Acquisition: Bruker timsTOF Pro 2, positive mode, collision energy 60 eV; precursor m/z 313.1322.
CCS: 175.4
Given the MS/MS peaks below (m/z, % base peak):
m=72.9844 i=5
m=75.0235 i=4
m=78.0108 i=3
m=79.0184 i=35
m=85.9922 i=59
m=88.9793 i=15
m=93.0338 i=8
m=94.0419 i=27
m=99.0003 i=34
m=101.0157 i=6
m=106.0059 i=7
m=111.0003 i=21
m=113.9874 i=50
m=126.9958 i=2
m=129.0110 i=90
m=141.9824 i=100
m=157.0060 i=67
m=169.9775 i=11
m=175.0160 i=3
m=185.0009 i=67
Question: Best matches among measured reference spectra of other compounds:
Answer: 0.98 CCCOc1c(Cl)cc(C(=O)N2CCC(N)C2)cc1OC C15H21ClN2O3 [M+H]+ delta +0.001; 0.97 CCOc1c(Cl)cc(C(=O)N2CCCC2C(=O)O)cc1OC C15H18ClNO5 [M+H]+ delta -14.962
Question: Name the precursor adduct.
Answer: [M+H]+
Question: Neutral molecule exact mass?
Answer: 312.1241
Question: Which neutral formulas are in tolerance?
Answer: C15H21ClN2O3 (+2.7 ppm), C10H18F6N2O2 (-7.4 ppm), C12H25ClN2O3S (-8.1 ppm); 40 CHNOPSFCl formulas within 10 ppm
Question: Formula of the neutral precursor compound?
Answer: C15H21ClN2O3
Question: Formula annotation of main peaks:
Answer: 185.0009 C8H6ClO3+, 157.0060 C7H6ClO2+, 129.0110 C6H6ClO+, 111.0003 C6H4Cl+, 93.0338 C6H5O+, 79.0184 C5H3O+
Question: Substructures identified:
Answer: amide; methoxy; secondary amine; benzene ring; piperazine; aryl chloride
Question: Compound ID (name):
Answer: 1-(3-chloro-4-ethoxy-5-methoxybenzoyl)-2-methylpiperazine
Question: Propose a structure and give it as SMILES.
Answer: O(C)c1cc(C(=O)N2CCNCC2C)cc(Cl)c1OCC
